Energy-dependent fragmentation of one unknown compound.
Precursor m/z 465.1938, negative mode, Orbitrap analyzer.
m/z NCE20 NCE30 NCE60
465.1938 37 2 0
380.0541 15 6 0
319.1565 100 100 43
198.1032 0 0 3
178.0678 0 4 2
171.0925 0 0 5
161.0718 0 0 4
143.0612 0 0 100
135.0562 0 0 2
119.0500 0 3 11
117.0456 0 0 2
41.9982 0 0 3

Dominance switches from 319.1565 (C19H19N4O-) to 143.0612 (C9H7N2-) across the collision energy range.
{"adduct": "[M-H]-", "formula": "C28H26N4O3", "smiles": "O=C(Nc1cccc(C(=O)N2CCC(c3c[nH]c4ncccc34)CC2)c1)C1Cc2ccccc2O1"}
